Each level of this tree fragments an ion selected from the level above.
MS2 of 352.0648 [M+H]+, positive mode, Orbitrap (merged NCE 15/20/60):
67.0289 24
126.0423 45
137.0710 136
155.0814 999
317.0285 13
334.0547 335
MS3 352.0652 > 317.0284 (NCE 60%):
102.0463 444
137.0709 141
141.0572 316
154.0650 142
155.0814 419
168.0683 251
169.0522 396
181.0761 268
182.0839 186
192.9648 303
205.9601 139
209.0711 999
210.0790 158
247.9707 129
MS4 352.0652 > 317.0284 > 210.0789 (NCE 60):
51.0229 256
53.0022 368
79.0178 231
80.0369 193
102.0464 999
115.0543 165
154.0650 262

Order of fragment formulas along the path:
C15H19BrN3O2+ -(H5NO)-> C15H14BrN2O+
Formula: C15H18BrN3O2
Smiles: C(=O)(NCC(O)c1cccc(Br)c1)c1cc(CCC)[nH]n1
